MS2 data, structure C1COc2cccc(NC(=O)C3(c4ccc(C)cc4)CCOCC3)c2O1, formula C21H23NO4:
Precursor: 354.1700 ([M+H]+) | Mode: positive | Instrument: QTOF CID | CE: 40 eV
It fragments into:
83.050 = 8 = C5H7O+
91.055 = 7 = C7H7+
105.070 = 98 = C8H9+
115.055 = 7 = C9H7+
117.070 = 75 = C9H9+
119.086 = 79 = C9H11+
129.070 = 5 = C10H9+
130.078 = 7 = C10H10+
131.086 = 66 = C10H11+
142.078 = 13 = C11H10+
145.102 = 100 = C11H13+
147.081 = 20 = C10H11O+
147.117 = 7 = C11H15+
152.071 = 9 = C8H10NO2+
157.102 = 40 = C12H13+
175.112 = 50 = C12H15O+
CCS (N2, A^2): 181.1
